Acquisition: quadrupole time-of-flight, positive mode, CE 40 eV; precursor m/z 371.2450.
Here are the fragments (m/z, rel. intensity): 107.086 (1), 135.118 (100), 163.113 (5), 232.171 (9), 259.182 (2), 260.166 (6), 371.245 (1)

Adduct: [M+H]+
Neutral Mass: 370.2369
Precursor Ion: C21H31N4O2+
Fragments: 260.166 C16H22NO2+; 232.171 C15H22NO+; 163.113 C11H15O+; 135.118 C10H15+
Formula: C21H30N4O2
Rdbe: 9
Groups: amide; pyrrolidine; imidazole
Name: 1-(adamantane-1-carbonyl)-N-[2-(1H-imidazol-2-yl)ethyl]pyrrolidine-2-carboxamide
Smiles: O=C(NCCc1ncc[nH]1)C1CCCN1C(=O)C12CC3CC(CC(C3)C1)C2
